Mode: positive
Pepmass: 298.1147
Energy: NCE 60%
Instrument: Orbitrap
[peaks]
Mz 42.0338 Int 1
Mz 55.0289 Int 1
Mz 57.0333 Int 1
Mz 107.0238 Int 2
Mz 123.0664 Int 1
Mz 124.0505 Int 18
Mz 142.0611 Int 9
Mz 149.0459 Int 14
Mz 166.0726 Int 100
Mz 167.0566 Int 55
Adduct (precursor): [M]+
Formula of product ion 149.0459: C6H5N4O+
Candidate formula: C11H16N5O5+
List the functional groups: alcohol; aniline nitrogen; imidazole; pyrimidine
Structural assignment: c1(=O)nc(N)[nH]c2c1n(C)c[n+]2C1OC(CO)C(O)C1O
Record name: 2-amino-9-[(2R,3R,4S,5R)-3,4-dihydroxy-5-(hydroxymethyl)oxolan-2-yl]-7-methyl-6-oxo-1H-purin-7-ium-1-ide
